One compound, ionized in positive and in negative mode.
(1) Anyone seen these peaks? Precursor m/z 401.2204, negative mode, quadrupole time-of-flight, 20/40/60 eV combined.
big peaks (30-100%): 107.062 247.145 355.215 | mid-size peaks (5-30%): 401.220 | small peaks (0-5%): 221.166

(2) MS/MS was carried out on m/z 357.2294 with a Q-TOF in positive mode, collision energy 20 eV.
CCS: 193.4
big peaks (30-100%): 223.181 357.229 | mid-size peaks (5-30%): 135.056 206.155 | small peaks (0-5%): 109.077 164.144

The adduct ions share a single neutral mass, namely 356.2222 from 401.2204 as [M+HCOO]-; 356.2221 from 357.2294 as [M+H]+.
1. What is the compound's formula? C20H28N4O2
2. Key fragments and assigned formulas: from the [M+HCOO]- precursor, 355.215 C20H27N4O2-, 247.145 C14H19N2O2-, 221.166 C13H21N2O-, 107.062 C6H7N2-
3. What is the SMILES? CC(=O)NC1(CNC(=O)Nc2ccnc(C)c2)C2CC3CC(C2)CC1C3
